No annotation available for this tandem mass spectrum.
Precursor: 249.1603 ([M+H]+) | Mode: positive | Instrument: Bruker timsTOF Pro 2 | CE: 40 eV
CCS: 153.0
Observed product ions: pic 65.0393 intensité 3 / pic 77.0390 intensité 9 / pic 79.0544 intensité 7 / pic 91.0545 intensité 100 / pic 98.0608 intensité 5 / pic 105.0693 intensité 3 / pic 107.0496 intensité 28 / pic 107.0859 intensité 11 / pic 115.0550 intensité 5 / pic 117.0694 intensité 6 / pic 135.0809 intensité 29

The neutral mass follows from [M+H]+ as 249.1603 - 1.0073 = 248.1530 Da.
Candidates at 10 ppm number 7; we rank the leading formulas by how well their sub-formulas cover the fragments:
C14H20N2O2 +2.2 ppm, 100%
C7H17FN8O +8.4 ppm, 34%
C9H21ClN6 +5.6 ppm, 27%
The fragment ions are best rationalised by C14H20N2O2 (delta +2.2 ppm, RDBE 6).
Candidate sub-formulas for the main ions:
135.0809 C9H11O+, loss of C5H10N2O
117.0694 C9H9+, loss of C5H12N2O2
107.0859 C8H11+, loss of C6H10N2O2
107.0496 C7H7O+, loss of C7H14N2O
91.0545 C7H7+, loss of C7H14N2O2; benzyl/tropylium
79.0544 C6H7+, loss of C8H14N2O2
77.0390 C6H5+, loss of C8H16N2O2; phenyl
It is 5-{[(2-ethoxyphenyl)methyl]amino}piperidin-2-one, C14H20N2O2; SMILES string CCOc1ccccc1CNC1CCC(=O)NC1.
